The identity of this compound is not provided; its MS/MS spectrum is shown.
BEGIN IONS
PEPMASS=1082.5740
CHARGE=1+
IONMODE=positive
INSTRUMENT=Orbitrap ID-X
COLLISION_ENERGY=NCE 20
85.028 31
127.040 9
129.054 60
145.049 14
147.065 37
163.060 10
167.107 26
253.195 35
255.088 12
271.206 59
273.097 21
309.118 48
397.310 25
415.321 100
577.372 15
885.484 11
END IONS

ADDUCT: [M+NH4]+
FORMULA: C51H84O23
CLASS: Steroids and steroid derivatives / Steroidal glycosides
NP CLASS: Terpenoids; Steroids; Furostane steroids
SMILES: C1CC2C(CC=C3CC(OC4OC(CO)C(OC5OC(CO)C(O)C(O)C5O)C(O)C4OC4OC(C)C(O)C(O)C4O)CCC32C)C2CC3OC(O)(CCC(C)COC4OC(CO)C(O)C(O)C4O)C(C)C3C12C
NAME: Protodeltonin
